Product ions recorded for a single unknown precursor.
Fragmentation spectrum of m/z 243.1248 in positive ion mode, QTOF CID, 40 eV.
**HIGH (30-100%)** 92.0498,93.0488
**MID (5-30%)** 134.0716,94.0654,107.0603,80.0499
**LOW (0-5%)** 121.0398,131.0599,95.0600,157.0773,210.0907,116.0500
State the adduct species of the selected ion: [M+H]+. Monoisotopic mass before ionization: 242.1168. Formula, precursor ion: C13H15N4O+. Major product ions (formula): 134.0716 C7H8N3+, 121.0398 C6H5N2O+, 107.0603 C6H7N2+, 94.0654 C6H8N+, 92.0498 C6H6N+, 80.0499 C5H6N+. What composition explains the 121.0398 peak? C6H5N2O+. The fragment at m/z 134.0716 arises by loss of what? C6H7NO. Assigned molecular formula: C13H14N4O. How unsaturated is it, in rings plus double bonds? 9. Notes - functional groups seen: amide; pyridine. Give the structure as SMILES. C(=O)(c1cnc(C)cn1)N(C)Cc1cccnc1. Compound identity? N,5-dimethyl-N-[(pyridin-3-yl)methyl]pyrazine-2-carboxamide.
